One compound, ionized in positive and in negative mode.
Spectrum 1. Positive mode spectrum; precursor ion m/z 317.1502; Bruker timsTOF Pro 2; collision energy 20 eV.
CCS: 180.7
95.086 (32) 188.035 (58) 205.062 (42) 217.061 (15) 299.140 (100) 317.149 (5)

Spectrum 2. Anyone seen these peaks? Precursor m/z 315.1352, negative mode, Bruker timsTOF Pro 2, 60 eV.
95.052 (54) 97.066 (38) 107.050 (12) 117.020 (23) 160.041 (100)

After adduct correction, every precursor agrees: 316.1429 from 317.1502 as [M+H]+; 316.1425 from 315.1352 as [M-H]-.
{"formula": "C17H20N2O4", "fragments": "from the [M-H]- precursor, 160.041 C9H6NO2-, 107.050 C7H7O-, 97.066 C6H9O-, 95.052 C6H7O-", "smiles": "CN1C(=O)c2ccc(C(=O)NCC3CCCCC3O)cc2C1=O"}
